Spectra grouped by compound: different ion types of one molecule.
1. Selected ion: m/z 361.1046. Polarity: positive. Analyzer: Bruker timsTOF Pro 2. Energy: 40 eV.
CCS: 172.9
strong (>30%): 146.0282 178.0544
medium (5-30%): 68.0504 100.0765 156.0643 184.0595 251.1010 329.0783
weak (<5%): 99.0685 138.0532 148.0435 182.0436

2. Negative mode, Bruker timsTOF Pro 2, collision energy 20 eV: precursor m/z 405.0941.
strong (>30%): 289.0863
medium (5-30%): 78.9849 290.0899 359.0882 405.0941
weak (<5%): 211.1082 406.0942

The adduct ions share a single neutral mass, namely 360.0973 from 361.1046 as [M+H]+, 360.0959 from 405.0941 as [M+HCOO]-.
Formula	C12H19F3N2O5S
Fragments	from the [M+HCOO]- precursor, 359.0882 C12H18F3N2O5S-, 289.0863 C11H17N2O5S-, 78.9849 CH3O2S-
Smiles	C1(OC)CC(C(=O)N2CCC(O)(C(F)(F)F)C2)N(S(C)(=O)=O)C1
